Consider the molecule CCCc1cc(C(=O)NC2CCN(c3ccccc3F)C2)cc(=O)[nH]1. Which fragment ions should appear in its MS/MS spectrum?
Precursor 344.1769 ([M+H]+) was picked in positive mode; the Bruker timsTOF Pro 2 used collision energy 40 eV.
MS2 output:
high, >30%: [122.040 [C7H5FN+] 164.071 [C9H10NO2+] 164.087 [C10H11FN+]]
mid, 5-30%: [77.039 91.055 93.070 108.081 [C7H10N+] 124.056 [C7H7FN+] 136.076 [C8H10NO+] 138.092 [C8H12NO+] 162.072 [C10H9FN+]]
CCS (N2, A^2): 190.2
